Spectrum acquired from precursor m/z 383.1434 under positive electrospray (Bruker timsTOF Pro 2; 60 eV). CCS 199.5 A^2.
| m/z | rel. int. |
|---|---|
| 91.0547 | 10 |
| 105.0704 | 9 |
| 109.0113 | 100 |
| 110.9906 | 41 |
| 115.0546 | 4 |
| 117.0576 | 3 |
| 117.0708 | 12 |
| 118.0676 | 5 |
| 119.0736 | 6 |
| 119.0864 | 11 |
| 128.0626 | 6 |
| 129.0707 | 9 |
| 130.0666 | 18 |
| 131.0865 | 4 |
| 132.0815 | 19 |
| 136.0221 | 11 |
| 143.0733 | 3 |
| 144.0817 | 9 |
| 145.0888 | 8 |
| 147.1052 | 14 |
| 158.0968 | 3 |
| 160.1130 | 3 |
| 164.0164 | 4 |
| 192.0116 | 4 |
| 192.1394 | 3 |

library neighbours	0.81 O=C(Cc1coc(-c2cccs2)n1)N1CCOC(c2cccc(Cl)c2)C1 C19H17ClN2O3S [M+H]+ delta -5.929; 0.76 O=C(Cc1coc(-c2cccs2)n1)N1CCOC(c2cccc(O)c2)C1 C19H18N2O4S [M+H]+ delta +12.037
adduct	[M+H]+
candidate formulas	C21H22N2O3S (+2.6 ppm), C18H26ClF3OS (+4.3 ppm), C16H28FO5PS (-4.7 ppm), C15H24ClF5O3 (+7.1 ppm); 123 CHNOPSFCl formulas within 10 ppm
formula	C21H22N2O3S
diagnostic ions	91.0547 = benzyl/tropylium
groups	amide, benzene ring, morpholine, thiophene
smiles	CCc1ccc(C2CN(C(=O)Cc3coc(-c4cccs4)n3)CCO2)cc1
name	1-[2-(4-ethylphenyl)morpholin-4-yl]-2-[2-(thiophen-2-yl)-1,3-oxazol-4-yl]ethan-1-one
